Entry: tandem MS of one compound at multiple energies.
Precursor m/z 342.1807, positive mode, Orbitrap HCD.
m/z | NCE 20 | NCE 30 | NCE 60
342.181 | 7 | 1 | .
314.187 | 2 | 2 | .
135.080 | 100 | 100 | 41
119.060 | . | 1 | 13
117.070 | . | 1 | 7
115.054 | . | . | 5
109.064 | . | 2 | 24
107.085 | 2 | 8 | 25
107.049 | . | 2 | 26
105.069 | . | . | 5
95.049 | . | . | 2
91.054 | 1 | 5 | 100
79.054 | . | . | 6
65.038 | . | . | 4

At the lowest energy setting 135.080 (C9H11O+) is the base peak; at the highest, 91.054 (C7H7+) is.
Which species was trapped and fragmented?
[M+H]+
Provide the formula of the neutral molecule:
C19H23N3O3
Top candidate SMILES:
CCOc1ccccc1CN1CCN(c2ccnc(OC)c2)C(=O)C1
What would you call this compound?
4-[(2-Ethoxyphenyl)methyl]-1-(2-methoxypyridin-4-yl)piperazin-2-one
